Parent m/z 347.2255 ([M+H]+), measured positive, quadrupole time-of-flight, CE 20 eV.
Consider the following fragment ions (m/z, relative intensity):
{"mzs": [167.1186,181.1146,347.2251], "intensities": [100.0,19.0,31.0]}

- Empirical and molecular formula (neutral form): C19H27FN4O
- What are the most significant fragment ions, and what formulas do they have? 181.1146 C10H14FN2+; 167.1186 C9H15N2O+
- Putative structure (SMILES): O=C(NC1CCN(C2CC2)CC1)N1CCN(c2ccccc2F)CC1
